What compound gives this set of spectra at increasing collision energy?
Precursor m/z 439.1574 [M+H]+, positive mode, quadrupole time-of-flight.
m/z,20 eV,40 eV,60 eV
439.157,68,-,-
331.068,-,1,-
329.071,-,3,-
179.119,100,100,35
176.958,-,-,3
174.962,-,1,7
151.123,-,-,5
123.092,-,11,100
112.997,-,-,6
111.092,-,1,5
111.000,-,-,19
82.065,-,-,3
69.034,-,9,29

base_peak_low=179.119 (C10H15N2O+); base_peak_high=123.092 (C7H11N2+)
Question: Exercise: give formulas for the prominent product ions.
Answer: 179.119 C10H15N2O+, 123.092 C7H11N2+, 111.000 C6H4Cl+, 69.034 C4H5O+
Question: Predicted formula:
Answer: C20H27ClN4O3S
Question: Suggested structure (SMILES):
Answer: Cc1nn(CC(C)C(=O)N2CCN(S(=O)(=O)c3ccc(Cl)cc3)CC2)c(C)c1C
